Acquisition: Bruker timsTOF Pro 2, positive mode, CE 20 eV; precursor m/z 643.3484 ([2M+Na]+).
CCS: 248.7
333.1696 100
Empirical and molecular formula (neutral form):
C18H22N4O
MS2 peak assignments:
333.1696 C18H22N4NaO+
